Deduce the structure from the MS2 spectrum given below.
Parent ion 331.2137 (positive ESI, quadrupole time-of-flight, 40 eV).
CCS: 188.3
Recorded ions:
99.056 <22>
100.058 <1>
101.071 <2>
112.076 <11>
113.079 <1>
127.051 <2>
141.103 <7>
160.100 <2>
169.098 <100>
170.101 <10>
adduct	[M+H]+
formula	C18H26N4O2
smiles	C1CN(CCCC(=O)N2CCNC(=O)C2)CCN1c1ccccc1
